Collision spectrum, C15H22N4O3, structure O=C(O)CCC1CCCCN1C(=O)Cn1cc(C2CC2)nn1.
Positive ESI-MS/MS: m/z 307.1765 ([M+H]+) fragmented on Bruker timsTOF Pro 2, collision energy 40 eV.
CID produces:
79.055:0.03 | 81.070:0.03 | 82.065:0.05 | 84.045:0.04 | 84.081:0.05 | 93.058:0.03 | 94.066:0.23 | 95.086:0.07 | 96.081:0.06 | 98.097:0.03 | 110.060:0.11 | 110.097:0.13 | 120.081:0.04 | 122.097:0.06 | 123.081:0.05 | 138.092:1.00 | 140.108:0.98 | 156.103:0.11 | 158.118:0.07 | 170.118:0.17
CCS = 174.3
